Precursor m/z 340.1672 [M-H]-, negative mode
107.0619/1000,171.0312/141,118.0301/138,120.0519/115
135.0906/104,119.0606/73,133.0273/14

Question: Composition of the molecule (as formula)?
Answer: C19H23N3O3
Question: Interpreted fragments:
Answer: 171.0312 C10H5NO2-, 119.0606 C7H7N2-, 118.0301 C7H4NO-
Question: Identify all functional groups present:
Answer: carboxylic acid; amide; benzene ring; pyrimidine
Question: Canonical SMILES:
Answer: Cc1ncc(C(=O)Nc2ccc(CC(C)C(=O)O)cc2)c(C(C)C)n1
Question: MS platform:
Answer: Bruker timsTOF Pro 2
Question: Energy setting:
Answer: 60 eV
Question: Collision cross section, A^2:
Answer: 194.1
